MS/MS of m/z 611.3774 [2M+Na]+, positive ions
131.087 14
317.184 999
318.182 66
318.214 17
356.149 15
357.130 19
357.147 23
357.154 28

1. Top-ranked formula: C16H26N2O3
2. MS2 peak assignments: 317.184 C16H26N2NaO3+
3. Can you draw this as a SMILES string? CC1(C)CCCCN(C(=O)C(=O)N2CC3CCC(C2)O3)C1
4. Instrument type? Bruker timsTOF Pro 2
5. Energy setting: 40 eV
6. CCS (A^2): 249.4
